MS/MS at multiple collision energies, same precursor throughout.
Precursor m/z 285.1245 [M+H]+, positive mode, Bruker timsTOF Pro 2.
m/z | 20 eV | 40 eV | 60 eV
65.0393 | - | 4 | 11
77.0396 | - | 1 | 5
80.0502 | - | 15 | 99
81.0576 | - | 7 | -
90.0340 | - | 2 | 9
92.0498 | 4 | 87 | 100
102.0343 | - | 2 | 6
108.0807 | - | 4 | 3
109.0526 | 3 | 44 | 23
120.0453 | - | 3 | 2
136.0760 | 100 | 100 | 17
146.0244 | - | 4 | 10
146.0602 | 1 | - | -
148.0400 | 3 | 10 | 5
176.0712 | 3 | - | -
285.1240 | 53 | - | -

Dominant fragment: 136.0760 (C8H10NO+) at low energy, 92.0498 (C6H6N+) at high energy.
FRAGMENTS	136.0760 C8H10NO+; 109.0526 C6H7NO+; 92.0498 C6H6N+; 80.0502 C5H6N+
FORMULA	C16H16N2O3
SMILES	COc1cc(C#N)ccc1OCCn1cccc(C)c1=O
